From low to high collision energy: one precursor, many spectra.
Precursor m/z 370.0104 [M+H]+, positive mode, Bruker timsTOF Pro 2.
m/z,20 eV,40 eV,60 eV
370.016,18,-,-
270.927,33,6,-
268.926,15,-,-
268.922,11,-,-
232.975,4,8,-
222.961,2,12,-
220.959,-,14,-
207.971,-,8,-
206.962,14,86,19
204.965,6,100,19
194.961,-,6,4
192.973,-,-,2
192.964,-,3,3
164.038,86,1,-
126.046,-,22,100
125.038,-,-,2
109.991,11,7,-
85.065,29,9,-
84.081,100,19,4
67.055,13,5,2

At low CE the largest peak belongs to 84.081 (C5H10N+); by high CE, 126.046 (C10H6+) is largest.
1. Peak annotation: 268.926 C10H6BrO2S+, 204.965 C10H6Br+, 164.038 C5H10NO3S+, 126.046 C10H6+, 85.065 C5H9O+, 84.081 C5H10N+, 67.055 C5H7+
2. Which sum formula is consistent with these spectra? C15H16BrNO3S
3. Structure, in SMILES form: Brc1ccc(S(=O)(=O)NCC2CCCO2)c2ccccc12
4. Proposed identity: 4-bromo-N-[(oxolan-2-yl)methyl]naphthalene-1-sulfonamide
